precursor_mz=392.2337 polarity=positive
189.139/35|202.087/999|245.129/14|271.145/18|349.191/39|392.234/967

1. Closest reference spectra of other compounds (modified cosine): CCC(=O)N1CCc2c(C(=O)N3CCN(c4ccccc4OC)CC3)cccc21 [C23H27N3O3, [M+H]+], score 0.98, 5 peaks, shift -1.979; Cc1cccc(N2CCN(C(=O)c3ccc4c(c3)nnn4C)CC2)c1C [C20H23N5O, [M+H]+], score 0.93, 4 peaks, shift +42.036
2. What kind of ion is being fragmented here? [M+H]+
3. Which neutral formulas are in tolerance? C15H31FN7O2P (+0.9 ppm), C24H29N3O2 (+1.1 ppm), C19H30ClN7 (+3.3 ppm), C22H28F3N3 (+7.4 ppm); 44 CHNOPSFCl formulas within 10 ppm
4. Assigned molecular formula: C24H29N3O2
5. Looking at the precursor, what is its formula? C24H30N3O2+
6. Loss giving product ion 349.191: C2H5N
7. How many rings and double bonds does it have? 12
8. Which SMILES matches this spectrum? Cc1ccc(C)c(N2CCN(C(=O)c3ccc(CN4CCCC4=O)cc3)CC2)c1
9. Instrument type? Bruker timsTOF Pro 2
10. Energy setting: 20 eV
11. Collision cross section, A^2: 210.2
